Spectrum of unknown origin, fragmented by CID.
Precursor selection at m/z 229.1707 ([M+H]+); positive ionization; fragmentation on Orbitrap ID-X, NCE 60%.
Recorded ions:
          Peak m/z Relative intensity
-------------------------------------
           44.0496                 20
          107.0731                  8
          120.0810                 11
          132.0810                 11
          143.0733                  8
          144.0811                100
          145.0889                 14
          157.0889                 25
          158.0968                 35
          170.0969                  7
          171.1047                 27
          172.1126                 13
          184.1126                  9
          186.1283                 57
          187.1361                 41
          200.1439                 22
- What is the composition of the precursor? C15H21N2+
- Fragment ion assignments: 200.1439 C14H18N+, 187.1361 C13H17N+, 186.1283 C13H16N+, 171.1047 C12H13N+, 158.0968 C11H12N+, 157.0889 C11H11N+, 144.0811 C10H10N+, 44.0496 C2H6N+
- What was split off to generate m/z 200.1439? CH3N
- Give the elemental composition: C15H20N2
- From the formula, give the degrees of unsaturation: 7
- Predicted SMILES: C12CCCC1c1cccc3c1N(CCNC3)C2
- Can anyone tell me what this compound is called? Vabicaserin
